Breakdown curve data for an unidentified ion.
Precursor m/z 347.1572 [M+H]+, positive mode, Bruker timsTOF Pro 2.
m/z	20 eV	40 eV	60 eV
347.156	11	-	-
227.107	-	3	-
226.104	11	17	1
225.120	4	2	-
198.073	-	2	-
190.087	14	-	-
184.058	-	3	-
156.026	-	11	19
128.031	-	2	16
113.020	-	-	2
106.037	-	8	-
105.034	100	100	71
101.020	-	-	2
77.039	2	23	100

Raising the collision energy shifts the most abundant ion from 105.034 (C7H5O+) to 77.039 (C6H5+).
FRAGMENTS: 226.104 C12H14F2NO+; 190.087 C11H12NO2+; 156.026 C7H4F2NO+; 128.031 C6H4F2N+; 105.034 C7H5O+; 77.039 C6H5+
FORMULA: C19H20F2N2O2
SMILES: CCN(C(=O)CCCNC(=O)c1ccccc1)c1ccc(F)c(F)c1
NAME: N-(3,4-difluorophenyl)-N-ethyl-4-(phenylformamido)butanamide
